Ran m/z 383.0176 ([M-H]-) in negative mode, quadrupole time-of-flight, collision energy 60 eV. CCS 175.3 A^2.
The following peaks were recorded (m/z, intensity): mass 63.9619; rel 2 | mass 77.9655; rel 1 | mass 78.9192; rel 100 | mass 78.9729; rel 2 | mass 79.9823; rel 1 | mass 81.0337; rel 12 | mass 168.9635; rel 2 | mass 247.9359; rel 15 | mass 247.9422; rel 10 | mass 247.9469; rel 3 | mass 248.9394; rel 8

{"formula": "C14H17BrN4O2S", "groups": "sulfonamide, benzene ring, piperidine, aryl bromide", "smiles": "c1cc(Br)cc(C)c1S(=O)(=O)N1CCCCC1c1nc[nH]n1"}
